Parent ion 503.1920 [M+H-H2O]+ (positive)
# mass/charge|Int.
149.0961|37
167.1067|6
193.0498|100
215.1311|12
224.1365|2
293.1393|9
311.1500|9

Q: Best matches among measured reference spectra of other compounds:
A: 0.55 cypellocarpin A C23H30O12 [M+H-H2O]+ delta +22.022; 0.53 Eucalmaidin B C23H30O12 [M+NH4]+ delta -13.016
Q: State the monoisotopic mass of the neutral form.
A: 520.1945
Q: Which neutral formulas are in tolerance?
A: C17H34FN4O11P (+1.4 ppm), C26H32O11 (+1.6 ppm), C25H34Cl2N6S (+2.0 ppm); 212 CHNOPSFCl formulas within 5 ppm
Q: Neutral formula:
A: C26H32O11
Q: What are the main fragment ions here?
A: 293.1393 C16H21O5+, 193.0498 C10H9O4+, 149.0961 C10H13O+
Q: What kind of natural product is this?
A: Polyketides; Chromanes
Q: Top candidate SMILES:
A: Cc1cc(=O)c2c(O)cc(OC3OC(COC(=O)C4=CCC(C(C)(C)O)CC4)C(O)C(O)C3O)cc2o1
Q: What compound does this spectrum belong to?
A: cypellocarpin C
Q: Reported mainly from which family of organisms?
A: Myrtaceae
Q: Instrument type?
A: Orbitrap ID-X
Q: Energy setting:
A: NCE 20%
